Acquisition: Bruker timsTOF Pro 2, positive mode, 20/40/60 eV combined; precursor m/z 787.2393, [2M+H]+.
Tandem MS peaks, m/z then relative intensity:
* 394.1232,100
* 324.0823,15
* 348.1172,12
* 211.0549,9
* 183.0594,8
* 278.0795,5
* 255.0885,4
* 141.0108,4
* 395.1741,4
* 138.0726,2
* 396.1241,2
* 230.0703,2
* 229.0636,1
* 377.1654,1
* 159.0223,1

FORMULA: C18H20FN3O4S
PRECURSOR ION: C36H41F2N6O8S2+
FRAGMENTS: 394.1232 C18H21FN3O4S+
GROUPS: carboxylic acid; amide; benzene ring; thiazole; aryl fluoride
SMILES: CC(C)C(=O)Nc1nc(CC(=O)NC(Cc2ccc(F)cc2)C(=O)O)cs1
